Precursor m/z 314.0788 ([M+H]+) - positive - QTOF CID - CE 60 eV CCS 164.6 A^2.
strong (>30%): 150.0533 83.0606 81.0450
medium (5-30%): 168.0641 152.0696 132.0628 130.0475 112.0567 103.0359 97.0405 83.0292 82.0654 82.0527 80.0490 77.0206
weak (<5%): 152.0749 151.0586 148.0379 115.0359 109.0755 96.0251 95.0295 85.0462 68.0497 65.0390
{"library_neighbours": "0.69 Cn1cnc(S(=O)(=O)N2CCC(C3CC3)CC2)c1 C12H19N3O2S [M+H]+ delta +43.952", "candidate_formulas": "C8H8F5N7O (+1.5 ppm), C10H14F3N3O3S (+2.3 ppm), C10H17FNO7P (-3.7 ppm); 59 CHNOPSFCl formulas within 10 ppm", "formula": "C10H14F3N3O3S", "smiles": "Cn1nccc1S(=O)(=O)N1CCC(O)(C(F)(F)F)CC1"}
